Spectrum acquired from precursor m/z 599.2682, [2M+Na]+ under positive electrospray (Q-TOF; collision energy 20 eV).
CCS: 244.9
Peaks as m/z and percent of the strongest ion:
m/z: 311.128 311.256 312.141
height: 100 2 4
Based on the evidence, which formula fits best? C15H17FN4O.
